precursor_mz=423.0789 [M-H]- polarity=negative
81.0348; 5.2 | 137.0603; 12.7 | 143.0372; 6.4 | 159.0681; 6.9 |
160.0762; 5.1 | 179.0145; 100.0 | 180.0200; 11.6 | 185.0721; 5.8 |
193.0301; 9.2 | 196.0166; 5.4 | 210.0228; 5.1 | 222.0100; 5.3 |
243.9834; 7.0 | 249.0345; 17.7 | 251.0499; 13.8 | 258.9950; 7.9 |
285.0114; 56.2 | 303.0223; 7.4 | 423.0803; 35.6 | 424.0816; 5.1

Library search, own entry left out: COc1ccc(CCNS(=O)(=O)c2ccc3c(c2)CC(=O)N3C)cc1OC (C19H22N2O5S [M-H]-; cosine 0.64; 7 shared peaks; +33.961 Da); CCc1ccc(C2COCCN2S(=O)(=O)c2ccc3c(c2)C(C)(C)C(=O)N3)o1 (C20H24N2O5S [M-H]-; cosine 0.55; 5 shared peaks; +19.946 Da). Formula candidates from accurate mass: C19H21ClN2O5S (+0.5 ppm), C20H17ClN6OS (-2.7 ppm), C19H22FN2O2PS2 (+4.1 ppm), C23H18F2N2S2 (-4.2 ppm); 276 CHNOPSFCl formulas within 10 ppm. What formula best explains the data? C19H21ClN2O5S. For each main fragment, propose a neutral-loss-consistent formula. 258.9950 C9H8ClN2O3S-; 251.0499 C11H11N2O3S-; 137.0603 C8H9O2-. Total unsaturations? 10. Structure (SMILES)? CCc1ccc(C2COCCN2S(=O)(=O)c2cc3c(cc2Cl)CCC(=O)N3)o1. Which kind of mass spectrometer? Bruker timsTOF Pro 2. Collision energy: 40 eV. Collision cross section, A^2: 191.1.
